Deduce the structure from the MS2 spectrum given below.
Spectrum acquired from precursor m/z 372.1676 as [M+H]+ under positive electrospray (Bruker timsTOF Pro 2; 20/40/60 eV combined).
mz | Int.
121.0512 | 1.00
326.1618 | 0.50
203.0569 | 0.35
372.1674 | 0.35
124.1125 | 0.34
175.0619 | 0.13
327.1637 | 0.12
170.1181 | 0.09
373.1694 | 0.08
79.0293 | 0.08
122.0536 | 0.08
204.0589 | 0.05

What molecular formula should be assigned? C18H21N5O4. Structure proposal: O=C(O)C1CC2CCCCC2N1C(=O)CCc1nc(-c2ncccn2)no1.
